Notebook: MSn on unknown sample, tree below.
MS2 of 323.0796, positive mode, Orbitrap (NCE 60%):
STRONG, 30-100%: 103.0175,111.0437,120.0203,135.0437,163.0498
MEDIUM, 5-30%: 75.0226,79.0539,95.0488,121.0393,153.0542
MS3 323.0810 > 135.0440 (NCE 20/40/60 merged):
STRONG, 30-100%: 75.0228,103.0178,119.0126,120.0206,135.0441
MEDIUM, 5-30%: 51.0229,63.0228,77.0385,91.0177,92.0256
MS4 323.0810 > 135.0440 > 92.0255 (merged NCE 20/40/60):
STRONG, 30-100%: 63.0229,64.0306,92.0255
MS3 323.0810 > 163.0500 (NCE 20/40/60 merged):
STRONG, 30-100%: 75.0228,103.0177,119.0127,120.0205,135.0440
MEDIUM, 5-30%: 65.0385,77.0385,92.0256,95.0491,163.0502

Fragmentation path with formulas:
C13H15N4O4S+ -(C5H8N4O2S)-> C8H7O2+ -(C2H3O)-> C6H4O+
Question: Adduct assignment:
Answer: [M+H]+
Question: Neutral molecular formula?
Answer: C13H14N4O4S
Question: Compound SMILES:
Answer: COC(=O)c1ccc(S(=O)(=O)N2CC(n3ccnn3)C2)cc1
